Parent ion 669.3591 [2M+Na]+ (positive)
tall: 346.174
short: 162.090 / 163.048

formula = C16H25N3O4
fragments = 346.174 C16H25N3NaO4+
smiles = c1(C2(OC)CCOCC2)nc(C2(NC(C)=O)CCCCC2)no1
name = N-{1-[5-(4-methoxyoxan-4-yl)-1,2,4-oxadiazol-3-yl]cyclohexyl}acetamide
instrument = Bruker timsTOF Pro 2
collision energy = stepped 20/40/60 eV
ccs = 253.1
